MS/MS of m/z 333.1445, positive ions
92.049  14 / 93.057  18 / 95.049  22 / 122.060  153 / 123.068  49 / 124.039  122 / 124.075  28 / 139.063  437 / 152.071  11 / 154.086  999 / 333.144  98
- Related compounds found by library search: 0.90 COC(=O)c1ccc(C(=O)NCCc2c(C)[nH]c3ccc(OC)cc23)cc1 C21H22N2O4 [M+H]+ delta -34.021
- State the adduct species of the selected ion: [M+H]+
- So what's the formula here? C17H20N2O5
- Product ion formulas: 154.086 C8H12NO2+, 139.063 C7H9NO2+, 123.068 C7H9NO+, 122.060 C7H8NO+
- Which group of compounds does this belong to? Benzenoids > Benzene and substituted derivatives
- Compound: 1,3-bis(2,4-dimethoxyphenyl)urea
- What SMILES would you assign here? COc1ccc(NC(=O)Nc2ccc(OC)cc2OC)c(OC)c1
- Which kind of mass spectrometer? Orbitrap ID-X
- Energy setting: stepped or merged NCE 15/20/60
